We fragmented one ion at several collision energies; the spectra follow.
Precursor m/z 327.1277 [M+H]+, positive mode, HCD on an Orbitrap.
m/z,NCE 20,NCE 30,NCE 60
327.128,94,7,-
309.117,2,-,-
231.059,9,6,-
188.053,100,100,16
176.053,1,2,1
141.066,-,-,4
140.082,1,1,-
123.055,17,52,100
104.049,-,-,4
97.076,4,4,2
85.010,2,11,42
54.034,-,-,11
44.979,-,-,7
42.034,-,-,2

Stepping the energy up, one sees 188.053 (C11H10NS+) lose its lead to 123.055 (C6H7N2O+).
FRAGMENTS	188.053 C11H10NS+, 123.055 C6H7N2O+, 54.034 C3H4N+
FORMULA	C17H18N4OS
SMILES	C(Cc1csc(-c2ccccc2)n1)NC(=O)c1cc(C)nn1C
